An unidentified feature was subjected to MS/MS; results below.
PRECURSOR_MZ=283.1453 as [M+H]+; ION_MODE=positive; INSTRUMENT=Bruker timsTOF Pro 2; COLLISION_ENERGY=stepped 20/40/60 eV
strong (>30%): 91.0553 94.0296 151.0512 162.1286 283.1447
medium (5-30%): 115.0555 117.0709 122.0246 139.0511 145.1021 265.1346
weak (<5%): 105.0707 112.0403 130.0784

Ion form [M+H]+; neutral M computed as 283.1453 - 1.0073 = 282.1380.
At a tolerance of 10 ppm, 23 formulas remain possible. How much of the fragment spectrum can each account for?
C14H19FN2O3 +0.2 ppm, 100%
C17H18N2O2 +4.2 ppm, 100%
C12H19ClN6 +7.3 ppm, 85%
C14H22N2O2S -7.7 ppm, 97%
Result: C17H18N2O2 (+4.2 ppm, RDBE 10). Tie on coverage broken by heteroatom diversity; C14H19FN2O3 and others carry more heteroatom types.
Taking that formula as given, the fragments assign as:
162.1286 C11H16N+, loss of C6H3NO2
151.0512 C7H7N2O2+, loss of C10H12
145.1021 C11H13+, loss of C6H6N2O2
122.0246 C6H4NO2+, loss of C11H15N
117.0709 C9H9+, loss of C8H10N2O2
94.0296 C5H4NO+, loss of C12H15NO
91.0553 C7H7+, loss of C10H12N2O2; benzyl/tropylium
Structural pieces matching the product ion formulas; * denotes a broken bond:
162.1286 *N1CCCC1Cc1ccccc1
151.0512 *CN(*)C(=O)c1ncccc1O
145.1021 *CCCC(*)Cc1ccccc1
122.0246 *C(=O)c1ncccc1O
Annotation: O=C(c1ncccc1O)N1CCCC1Cc1ccccc1, C17H18N2O2
